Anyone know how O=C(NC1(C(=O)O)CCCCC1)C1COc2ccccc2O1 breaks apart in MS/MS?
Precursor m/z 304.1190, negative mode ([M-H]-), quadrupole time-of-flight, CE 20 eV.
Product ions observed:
BIG PEAKS (30-100%) at m/z 142.087 [C7H12NO2-], 304.118 [C16H18NO5-].
MID-SIZE PEAKS (5-30%) at m/z 108.022 [C6H4O2-], 109.030 [C6H5O2-].
SMALL PEAKS (0-5%) at m/z 163.040 [C9H7O3-], 190.124 [C12H16NO-], 260.129 [C15H18NO3-].
CCS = 175.5
